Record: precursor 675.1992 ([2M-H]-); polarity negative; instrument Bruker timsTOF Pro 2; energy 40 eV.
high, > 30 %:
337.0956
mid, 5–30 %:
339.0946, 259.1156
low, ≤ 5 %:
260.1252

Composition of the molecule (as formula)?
C12H17F3N4O2S
